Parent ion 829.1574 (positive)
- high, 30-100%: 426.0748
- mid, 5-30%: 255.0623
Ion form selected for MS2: [2M+Na]+
What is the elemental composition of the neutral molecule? C18H17N3O6S
Moieties: ester, methoxy, benzene ring, pyrazole
Can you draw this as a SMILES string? COc1ccc(S(=O)(=O)n2nc(OC(=O)c3cccc(OC)c3)cc2N)cc1
Instrument: Bruker timsTOF Pro 2
CE: 40 eV
Collision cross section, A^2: 284.9
